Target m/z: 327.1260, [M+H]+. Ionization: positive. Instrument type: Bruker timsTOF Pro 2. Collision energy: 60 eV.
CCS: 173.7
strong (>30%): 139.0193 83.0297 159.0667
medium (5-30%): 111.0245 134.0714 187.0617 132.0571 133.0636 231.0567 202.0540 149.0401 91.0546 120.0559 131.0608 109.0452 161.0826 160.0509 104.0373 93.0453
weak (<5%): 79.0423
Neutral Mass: 326.1179
Precursor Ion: C17H16FN4O2+
Fragments: 159.0667 C8H7N4+; 139.0193 C7H4FO2+; 83.0297 C5H4F+
Diagnostic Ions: 109.0452 = fluorobenzyl
Formula: C17H15FN4O2
Rdbe: 12
Groups: amide, benzene ring, pyridine, pyrazole, aryl fluoride
Smiles: CCOc1c(F)cccc1C(=O)Nc1cnccc1-n1cccn1
Name: 2-ethoxy-3-fluoro-N-[4-(1H-pyrazol-1-yl)pyridin-3-yl]benzamide
